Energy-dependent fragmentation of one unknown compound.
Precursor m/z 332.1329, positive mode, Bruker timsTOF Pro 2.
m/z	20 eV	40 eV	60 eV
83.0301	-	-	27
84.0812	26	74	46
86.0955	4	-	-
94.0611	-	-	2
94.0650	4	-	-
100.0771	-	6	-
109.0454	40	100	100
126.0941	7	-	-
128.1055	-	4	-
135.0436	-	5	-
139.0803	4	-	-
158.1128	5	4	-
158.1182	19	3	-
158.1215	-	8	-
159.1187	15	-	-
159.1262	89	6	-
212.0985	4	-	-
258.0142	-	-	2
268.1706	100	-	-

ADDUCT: [M+H]+
FRAGMENTS: 159.1262 C8H17NO2+; 158.1182 C8H16NO2+; 109.0454 C7H6F+; 84.0812 C5H10N+
FORMULA: C15H22FNO4S
SMILES: COCC1CN(S(=O)(=O)Cc2cccc(F)c2)CC(C)(C)O1
